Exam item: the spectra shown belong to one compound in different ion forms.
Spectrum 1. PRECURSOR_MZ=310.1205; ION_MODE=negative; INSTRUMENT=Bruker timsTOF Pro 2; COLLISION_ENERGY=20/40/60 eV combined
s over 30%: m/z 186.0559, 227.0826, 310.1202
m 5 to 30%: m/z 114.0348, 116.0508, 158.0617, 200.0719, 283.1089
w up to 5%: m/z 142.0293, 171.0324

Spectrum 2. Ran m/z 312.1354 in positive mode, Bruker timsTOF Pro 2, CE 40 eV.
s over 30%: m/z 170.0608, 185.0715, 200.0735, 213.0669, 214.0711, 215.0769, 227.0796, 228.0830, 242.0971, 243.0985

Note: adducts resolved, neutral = 311.1278 from 310.1205 as [M-H]-, 311.1281 from 312.1354 as [M+H]+.
Question: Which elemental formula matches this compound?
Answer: C17H17N3O3
Question: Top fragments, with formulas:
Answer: from the [M+H]+ precursor, 227.0796 C13H11N2O2+, 213.0669 C12H9N2O2+, 185.0715 C11H9N2O+
Question: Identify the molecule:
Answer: N-cyclopropyl-6-(2,5-dimethylfuran-3-yl)-3-methyl-[1,2]oxazolo[5,4-b]pyridine-4-carboxamide
Question: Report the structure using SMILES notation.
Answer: Cc1cc(-c2cc(C(=O)NC3CC3)c3c(C)noc3n2)c(C)o1
